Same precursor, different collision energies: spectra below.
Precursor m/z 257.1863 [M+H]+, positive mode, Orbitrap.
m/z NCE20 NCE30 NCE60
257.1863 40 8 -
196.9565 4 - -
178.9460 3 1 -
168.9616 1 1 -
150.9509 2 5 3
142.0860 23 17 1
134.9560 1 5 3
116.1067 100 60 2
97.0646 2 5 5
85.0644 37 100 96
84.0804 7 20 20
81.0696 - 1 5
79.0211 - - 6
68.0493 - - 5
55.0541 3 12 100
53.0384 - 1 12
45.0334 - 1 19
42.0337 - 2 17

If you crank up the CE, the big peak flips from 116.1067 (C6H14NO+) to 55.0541 (C4H7+).
{"fragments": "142.0860 C7H12NO2+, 116.1067 C6H14NO+, 85.0644 C5H9O+, 84.0804 C5H10N+, 55.0541 C4H7+, 53.0384 C4H5+, 45.0334 C2H5O+, 42.0337 C2H4N+", "formula": "C13H24N2O3", "smiles": "COC1CC(N(C)C(=O)NCC2CCCOC2)C1"}
